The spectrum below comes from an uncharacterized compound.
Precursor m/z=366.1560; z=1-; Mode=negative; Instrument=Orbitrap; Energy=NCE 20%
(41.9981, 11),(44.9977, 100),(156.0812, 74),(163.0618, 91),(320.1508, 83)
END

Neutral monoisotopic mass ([M+HCOO]-): 366.1560 - 44.9982 = 321.1578 Da
Accurate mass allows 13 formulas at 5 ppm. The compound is C18H19N5O (-3.6 ppm, 12 rings plus double bonds).
Breaking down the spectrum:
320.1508 C18H18N5O-, loss of formic acid from the adduct (CH2O2)
163.0618 C7H7N4O-, loss of C12H13NO2
156.0812 C11H10N-, loss of C8H10N4O3
41.9981 CNO-, loss of C18H20N4O2; cyanate
Assign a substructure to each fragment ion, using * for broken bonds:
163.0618 *C(=O)NCCNc1ncccn1
156.0812 *C(c1ccccc1)n1cccc1
Annotation: O=C(NCCNc1ncccn1)C(c1ccccc1)n1cccc1, C18H19N5O
